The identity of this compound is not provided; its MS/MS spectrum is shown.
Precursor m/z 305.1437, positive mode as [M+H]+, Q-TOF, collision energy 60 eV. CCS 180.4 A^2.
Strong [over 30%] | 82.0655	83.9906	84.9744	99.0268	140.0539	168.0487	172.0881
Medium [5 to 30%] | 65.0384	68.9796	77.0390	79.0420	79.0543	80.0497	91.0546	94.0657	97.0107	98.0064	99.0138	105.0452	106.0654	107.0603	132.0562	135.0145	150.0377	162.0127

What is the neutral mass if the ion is [M+H]+? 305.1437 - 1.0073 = 304.1364 Da.
10 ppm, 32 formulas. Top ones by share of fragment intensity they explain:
C12H21FN4O2S -1.6 ppm, 96%
C15H20N4OS +2.1 ppm, 100%
C13H25N2O2PS -3.3 ppm, 100%
Tie-break: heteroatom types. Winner C15H20N4OS (+2.1 ppm, RDBE 8); runner-up C13H25N2O2PS needs more element kinds.
Which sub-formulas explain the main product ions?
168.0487 C8H10NOS+, loss of C7H11N3
150.0377 C8H8NS+, loss of C7H13N3O
140.0539 C7H10NS+, loss of C8H11N3O
105.0452 C6H5N2+, loss of C9H16N2OS
99.0138 C4H5NS+, loss of C11H16N3O
98.0064 C4H4NS+, loss of C11H17N3O
83.9906 C3H2NS+, loss of C12H19N3O
79.0420 C5H5N+, loss of C10H16N3OS
68.9796 C3HS+, loss of C12H20N4O
Fragment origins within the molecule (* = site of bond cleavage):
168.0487 *C(=O)c1csc(CC(C)C)n1
140.0539 *c1csc(CC(C)C)n1
105.0452 *c1cc(C2CC2*)n[nH]1
99.0138 *Cc1nc(*)cs1
Pretty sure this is N-[3-(2-methylcyclopropyl)-1H-pyrazol-5-yl]-2-(2-methylpropyl)-1,3-thiazole-4-carboxamide, C15H20N4OS, SMILES CC(C)Cc1nc(C(=O)Nc2cc(C3CC3C)n[nH]2)cs1.
